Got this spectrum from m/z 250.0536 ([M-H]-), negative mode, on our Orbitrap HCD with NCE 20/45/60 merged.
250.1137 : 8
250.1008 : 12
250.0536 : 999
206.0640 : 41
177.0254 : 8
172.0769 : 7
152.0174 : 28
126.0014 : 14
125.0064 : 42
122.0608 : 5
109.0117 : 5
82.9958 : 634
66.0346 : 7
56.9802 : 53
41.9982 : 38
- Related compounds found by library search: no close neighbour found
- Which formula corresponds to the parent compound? C12H13NO3S
- Substructure-indicative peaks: 41.9982 = cyanate
- Which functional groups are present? carboxylic acid, amide, pyrrolidine, thiophene
- Annotated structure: O=C(O)C1CC2CCC1N2C(=O)c1ccsc1
